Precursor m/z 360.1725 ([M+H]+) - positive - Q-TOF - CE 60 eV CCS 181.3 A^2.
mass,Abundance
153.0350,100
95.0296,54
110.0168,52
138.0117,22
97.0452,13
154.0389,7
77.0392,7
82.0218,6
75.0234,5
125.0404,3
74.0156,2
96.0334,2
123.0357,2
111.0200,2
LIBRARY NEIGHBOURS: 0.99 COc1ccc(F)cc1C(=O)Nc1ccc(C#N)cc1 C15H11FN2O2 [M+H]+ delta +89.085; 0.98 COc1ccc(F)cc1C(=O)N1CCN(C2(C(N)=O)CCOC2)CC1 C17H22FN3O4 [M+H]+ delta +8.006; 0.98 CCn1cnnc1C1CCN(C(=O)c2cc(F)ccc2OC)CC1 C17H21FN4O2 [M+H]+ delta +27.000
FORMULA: C19H22FN3O3
SMILES: CCc1nnc(C23CCCC2CN(C(=O)c2cc(F)ccc2OC)C3)o1
NAME: 2-[(3aR,6aR)-2-(5-fluoro-2-methoxybenzoyl)-octahydrocyclopenta[c]pyrrol-3a-yl]-5-ethyl-1,3,4-oxadiazole
